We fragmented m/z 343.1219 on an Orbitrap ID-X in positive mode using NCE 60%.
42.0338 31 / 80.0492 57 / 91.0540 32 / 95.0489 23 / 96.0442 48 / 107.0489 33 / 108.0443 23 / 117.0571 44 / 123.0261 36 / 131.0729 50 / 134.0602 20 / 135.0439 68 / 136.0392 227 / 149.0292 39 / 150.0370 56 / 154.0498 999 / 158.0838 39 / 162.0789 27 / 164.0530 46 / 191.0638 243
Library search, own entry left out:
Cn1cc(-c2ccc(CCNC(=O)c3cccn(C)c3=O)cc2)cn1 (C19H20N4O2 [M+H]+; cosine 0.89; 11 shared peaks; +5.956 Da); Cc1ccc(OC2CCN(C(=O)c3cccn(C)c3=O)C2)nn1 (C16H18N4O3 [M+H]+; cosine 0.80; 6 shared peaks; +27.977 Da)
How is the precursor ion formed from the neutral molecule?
[M+H]+
Provide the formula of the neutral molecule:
C17H18N4O2S
Major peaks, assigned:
191.0638 C10H11N2S+; 136.0392 C7H6NO2+; 80.0492 C5H6N+
Loss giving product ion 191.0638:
C7H8N2O2
Output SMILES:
Cn1cc(-c2ccc(CCNC(=O)c3cccn(C)c3=O)s2)cn1
